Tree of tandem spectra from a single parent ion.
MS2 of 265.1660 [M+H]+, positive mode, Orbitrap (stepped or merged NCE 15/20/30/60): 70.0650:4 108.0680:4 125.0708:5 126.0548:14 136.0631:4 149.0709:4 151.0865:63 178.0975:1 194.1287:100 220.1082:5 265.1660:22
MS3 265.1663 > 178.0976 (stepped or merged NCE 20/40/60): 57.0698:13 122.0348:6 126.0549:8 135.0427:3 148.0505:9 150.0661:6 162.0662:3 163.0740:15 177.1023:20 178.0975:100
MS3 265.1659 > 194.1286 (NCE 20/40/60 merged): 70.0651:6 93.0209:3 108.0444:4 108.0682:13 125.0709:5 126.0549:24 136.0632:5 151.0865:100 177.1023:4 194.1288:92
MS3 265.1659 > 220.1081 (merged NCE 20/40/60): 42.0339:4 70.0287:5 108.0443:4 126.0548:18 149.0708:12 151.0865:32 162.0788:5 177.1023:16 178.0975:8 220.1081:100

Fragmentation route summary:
C13H21N4O2+ -(C4H9NO)-> C9H12N3O+
C13H21N4O2+ -(C3H5NO)-> C10H16N3O+
C13H21N4O2+ -(C2H7N)-> C11H14N3O2+
- Which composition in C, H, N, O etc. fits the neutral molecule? C13H20N4O2
- Annotated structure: CCNC(=O)N1CCN(c2cc(OC)ccn2)CC1
